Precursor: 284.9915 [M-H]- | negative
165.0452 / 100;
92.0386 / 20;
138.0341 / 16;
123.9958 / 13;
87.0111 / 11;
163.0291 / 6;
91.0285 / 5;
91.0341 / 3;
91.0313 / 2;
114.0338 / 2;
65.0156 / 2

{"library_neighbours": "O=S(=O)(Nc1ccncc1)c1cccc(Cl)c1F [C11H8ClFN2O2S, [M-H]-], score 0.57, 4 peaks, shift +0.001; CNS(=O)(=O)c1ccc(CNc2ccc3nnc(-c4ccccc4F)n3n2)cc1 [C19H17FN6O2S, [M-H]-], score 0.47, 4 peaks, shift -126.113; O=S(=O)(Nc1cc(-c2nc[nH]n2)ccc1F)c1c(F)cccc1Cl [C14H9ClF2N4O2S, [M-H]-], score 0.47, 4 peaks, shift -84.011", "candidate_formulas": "C19H4ClF (+0.8 ppm), C11H8ClFN2O2S (+3.0 ppm), C9H4F2N4O3S (+5.5 ppm), C12H3FN4O2S (+9.4 ppm); 60 CHNOPSFCl formulas within 10 ppm", "formula": "C11H8ClFN2O2S", "smiles": "O=S(=O)(Nc1ccncc1)c1c(F)cccc1Cl", "instrument": "Bruker timsTOF Pro 2", "collision_energy": "60 eV", "ccs": "153.3"}
